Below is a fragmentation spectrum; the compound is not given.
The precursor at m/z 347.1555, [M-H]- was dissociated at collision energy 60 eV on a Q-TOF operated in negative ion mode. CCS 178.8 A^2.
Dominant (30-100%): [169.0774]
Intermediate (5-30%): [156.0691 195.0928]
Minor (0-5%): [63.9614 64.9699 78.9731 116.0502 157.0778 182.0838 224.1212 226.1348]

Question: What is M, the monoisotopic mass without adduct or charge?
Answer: 348.1620
Question: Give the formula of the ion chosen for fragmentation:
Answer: C17H23N4O2S-
Question: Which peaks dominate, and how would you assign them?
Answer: 195.0928 C13H11N2-; 169.0774 C11H9N2-; 156.0691 C10H8N2-; 78.9731 HNO2S-; 64.9699 HO2S-
Question: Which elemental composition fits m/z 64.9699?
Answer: HO2S-
Question: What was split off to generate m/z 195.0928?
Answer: C4H12N2O2S
Question: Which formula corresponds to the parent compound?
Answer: C17H24N4O2S
Question: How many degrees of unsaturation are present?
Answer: 8
Question: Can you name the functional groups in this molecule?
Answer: sulfonamide; benzene ring; piperidine; imidazole
Question: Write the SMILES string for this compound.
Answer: CCN(C)S(=O)(=O)N1CCCC(c2nc(-c3ccccc3)c[nH]2)C1
Question: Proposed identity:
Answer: N-ethyl-N-methyl-3-(4-phenyl-1H-imidazol-2-yl)piperidine-1-sulfonamide
